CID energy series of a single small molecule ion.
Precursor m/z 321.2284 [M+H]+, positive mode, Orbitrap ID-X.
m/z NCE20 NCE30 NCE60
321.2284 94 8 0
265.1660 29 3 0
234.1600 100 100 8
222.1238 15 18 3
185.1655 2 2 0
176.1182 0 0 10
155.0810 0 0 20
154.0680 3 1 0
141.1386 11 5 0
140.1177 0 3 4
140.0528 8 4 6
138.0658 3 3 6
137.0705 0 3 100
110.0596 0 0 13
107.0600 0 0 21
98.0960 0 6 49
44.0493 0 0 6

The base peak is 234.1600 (C13H20N3O+) when the collision energy is low and 137.0705 (C7H9N2O+) when it is high.
{"formula": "C17H28N4O2", "smiles": "C1CCN(Cc2n[nH]c3c2COCC3)C(CN2CCOCC2)C1"}
